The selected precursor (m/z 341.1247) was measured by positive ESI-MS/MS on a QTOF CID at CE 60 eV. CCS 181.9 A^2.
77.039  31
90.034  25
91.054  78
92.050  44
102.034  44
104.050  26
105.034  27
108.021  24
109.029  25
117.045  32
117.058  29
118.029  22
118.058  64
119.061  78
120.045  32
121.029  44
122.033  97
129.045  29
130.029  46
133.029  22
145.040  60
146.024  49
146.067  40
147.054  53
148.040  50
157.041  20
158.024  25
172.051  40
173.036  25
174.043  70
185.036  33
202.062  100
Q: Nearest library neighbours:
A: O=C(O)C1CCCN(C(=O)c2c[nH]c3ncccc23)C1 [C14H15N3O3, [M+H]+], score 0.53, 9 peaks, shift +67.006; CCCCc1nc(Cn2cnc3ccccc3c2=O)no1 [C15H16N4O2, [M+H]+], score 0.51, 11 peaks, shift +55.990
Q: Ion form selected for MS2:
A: [M+H]+
Q: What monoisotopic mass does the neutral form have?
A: 340.1172
Q: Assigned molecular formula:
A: C17H16N4O4
Q: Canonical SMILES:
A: NC(=O)Cn1ccc(NC(=O)c2occc2COc2ccccc2)n1
Q: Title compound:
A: N-[1-(carbamoylmethyl)-1H-pyrazol-3-yl]-3-(phenoxymethyl)furan-2-carboxamide
